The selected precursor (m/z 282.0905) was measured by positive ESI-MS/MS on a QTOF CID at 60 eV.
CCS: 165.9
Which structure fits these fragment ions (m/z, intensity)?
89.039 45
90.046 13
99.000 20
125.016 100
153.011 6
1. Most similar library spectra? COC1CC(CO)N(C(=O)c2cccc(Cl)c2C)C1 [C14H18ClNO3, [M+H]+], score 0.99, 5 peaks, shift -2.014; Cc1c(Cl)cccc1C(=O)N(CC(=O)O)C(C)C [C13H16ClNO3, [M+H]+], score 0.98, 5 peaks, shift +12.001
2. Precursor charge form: [M+H]+
3. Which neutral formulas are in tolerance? C10H9F2N7O (-1.6 ppm), C13H8FN7 (+2.5 ppm), C20H11NO (-3.0 ppm), C14H16ClNO3 (+4.8 ppm), C7H10F3N7O2 (-5.6 ppm); 33 CHNOPSFCl formulas within 10 ppm
4. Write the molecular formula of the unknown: C14H16ClNO3
5. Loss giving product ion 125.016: C7H11NO3
6. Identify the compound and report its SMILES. Cc1cc(Cl)cc(C(=O)N2CCC(C(=O)O)CC2)c1
